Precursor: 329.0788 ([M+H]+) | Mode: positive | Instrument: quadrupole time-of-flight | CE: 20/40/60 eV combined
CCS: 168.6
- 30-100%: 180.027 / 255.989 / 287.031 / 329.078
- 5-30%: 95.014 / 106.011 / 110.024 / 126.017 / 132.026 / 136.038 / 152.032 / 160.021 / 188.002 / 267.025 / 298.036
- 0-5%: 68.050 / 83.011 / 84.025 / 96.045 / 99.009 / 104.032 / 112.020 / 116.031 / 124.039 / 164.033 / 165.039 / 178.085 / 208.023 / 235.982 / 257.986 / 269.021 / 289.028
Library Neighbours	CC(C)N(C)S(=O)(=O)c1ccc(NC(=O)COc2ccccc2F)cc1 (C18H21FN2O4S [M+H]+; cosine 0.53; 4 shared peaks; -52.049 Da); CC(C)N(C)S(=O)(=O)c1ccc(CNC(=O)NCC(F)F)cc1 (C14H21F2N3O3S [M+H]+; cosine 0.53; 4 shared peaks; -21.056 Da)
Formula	C11H15F3N2O4S
Fragments	298.036 C10H11F3NO4S+, 287.031 C8H10F3N2O4S+, 255.989 C7H5F3NO4S+, 188.002 C6H6NO4S+, 152.032 C5H5F3NO+, 136.038 C5H5F3N+, 126.017 C3H3F3NO+, 106.011 C3H2F2NO+
Smiles	CCCN(CC(F)(F)F)C(=O)c1ccc(S(=O)(=O)NC)o1
Name	5-(methylsulfamoyl)-N-propyl-N-(2,2,2-trifluoroethyl)furan-2-carboxamide
